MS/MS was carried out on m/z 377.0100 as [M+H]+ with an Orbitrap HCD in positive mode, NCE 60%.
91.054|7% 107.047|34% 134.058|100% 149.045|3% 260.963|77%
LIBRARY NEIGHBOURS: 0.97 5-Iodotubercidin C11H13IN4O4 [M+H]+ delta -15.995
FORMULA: C11H13IN4O3
SMILES: n1(C2CC(O)C(CO)O2)cc(I)c2c(N)ncnc21
